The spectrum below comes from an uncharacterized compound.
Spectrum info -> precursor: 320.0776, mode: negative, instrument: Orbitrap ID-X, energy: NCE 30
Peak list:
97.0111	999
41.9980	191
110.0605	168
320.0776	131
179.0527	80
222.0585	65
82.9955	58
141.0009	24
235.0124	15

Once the [M-H]- adduct is accounted for, M = 320.0776 + 1.0073 = 321.0849 Da.
Got 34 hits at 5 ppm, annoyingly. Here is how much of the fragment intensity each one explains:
C13H17F2NO4S +0.8 ppm, 99%
C16H19NO2S2 -2.6 ppm, 100%
C16H16FNO3S +4.3 ppm, 99%
Parsimony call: C16H19NO2S2 (-2.6 ppm, RDBE 8) beats C13H17F2NO4S, which covers the fragments equally but needs more heteroatom kinds.
Top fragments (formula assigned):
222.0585 C11H12NO2S-, loss of C5H6S
179.0527 C10H11OS-, loss of C6H7NOS
110.0605 C6H8NO-, loss of C10H10OS2
97.0111 C5H5S-, loss of C11H13NO2S
82.9955 C4H3S-, loss of C12H15NO2S
41.9980 CNO-, loss of C15H18OS2; cyanate
The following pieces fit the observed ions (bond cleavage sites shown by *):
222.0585 *C(=O)NC(c1cccs1)C1CCOCC1
179.0527 *C(c1cccs1)C1CCOCC1
110.0605 *NC(*)C1CCOCC1
97.0111 *c1cc(C)cs1
The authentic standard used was 4-methyl-N-[(oxan-4-yl)(thiophen-2-yl)methyl]thiophene-2-carboxamide, C16H19NO2S2, SMILES Cc1csc(C(=O)NC(c2cccs2)C2CCOCC2)c1.
